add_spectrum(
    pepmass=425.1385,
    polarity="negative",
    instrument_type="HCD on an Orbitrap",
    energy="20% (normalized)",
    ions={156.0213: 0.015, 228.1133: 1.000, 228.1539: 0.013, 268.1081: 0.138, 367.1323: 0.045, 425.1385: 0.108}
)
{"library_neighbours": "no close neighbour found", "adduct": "[M-H]-", "formula": "C22H23ClN4O3", "fragments": "367.1323 C20H20ClN4O-, 268.1081 C15H14N3O2-, 228.1133 C13H14N3O-", "groups": "amide, methoxy, aniline nitrogen, benzene ring, pyrimidine, aryl chloride", "smiles": "COc1ccc(NC(=O)Cn2c(Nc3cc(C)cc(C)c3)nc(C)cc2=O)cc1Cl"}
